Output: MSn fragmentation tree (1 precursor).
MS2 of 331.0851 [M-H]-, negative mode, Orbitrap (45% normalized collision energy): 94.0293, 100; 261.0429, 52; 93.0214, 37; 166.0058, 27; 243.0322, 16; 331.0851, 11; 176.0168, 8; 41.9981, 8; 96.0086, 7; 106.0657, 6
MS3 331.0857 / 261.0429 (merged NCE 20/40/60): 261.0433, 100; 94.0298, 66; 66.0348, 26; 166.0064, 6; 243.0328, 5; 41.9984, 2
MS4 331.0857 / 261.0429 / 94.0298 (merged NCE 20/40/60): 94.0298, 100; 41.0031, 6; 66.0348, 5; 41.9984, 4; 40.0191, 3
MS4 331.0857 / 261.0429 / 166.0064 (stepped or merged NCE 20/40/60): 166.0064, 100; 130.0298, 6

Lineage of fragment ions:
C17H16ClN2O3-, minus C4H6O gives C13H10ClN2O2-, minus C8H6ClNO gives C5H4NO-
C17H16ClN2O3-, minus C4H6O gives C13H10ClN2O2-, minus C5H5NO gives C8H5ClNO-
Question: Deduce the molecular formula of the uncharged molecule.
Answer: C17H17ClN2O3
Question: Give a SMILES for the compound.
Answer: Cc1ccc(Cl)cc1NC(=O)c1ccnc(OC2CCOC2)c1
Question: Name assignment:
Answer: N-(5-chloro-2-methylphenyl)-2-(oxolan-3-yloxy)pyridine-4-carboxamide
